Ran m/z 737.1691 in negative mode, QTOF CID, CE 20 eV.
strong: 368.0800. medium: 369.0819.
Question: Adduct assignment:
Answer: [2M-H]-
Question: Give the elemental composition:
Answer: C19H16ClN3O3
Question: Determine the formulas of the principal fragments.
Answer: 368.0800 C19H15ClN3O3-
